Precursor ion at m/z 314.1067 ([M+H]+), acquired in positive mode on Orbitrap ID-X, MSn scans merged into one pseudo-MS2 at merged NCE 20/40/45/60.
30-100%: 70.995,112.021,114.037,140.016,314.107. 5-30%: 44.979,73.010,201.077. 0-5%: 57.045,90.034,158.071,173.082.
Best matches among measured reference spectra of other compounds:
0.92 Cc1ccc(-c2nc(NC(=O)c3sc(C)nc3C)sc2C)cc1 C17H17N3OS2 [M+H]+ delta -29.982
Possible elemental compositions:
C11H20FNO6S (-0.4 ppm), C15H15N5OS (-1.0 ppm), C10H18F2N3O4P (-2.8 ppm), C14H19NO5S (+3.3 ppm), C16H16N3O2P (+4.5 ppm); 22 CHNOPSFCl formulas within 5 ppm
Q: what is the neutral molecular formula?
C15H15N5OS
Assign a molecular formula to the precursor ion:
C15H16N5OS+
For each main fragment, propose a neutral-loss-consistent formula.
140.016 C6H6NOS+; 114.037 C5H8NS+; 112.021 C5H6NS+
Output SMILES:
Cc1nc(-c2cccc(NC(=O)c3sc(C)nc3C)c2)n[nH]1
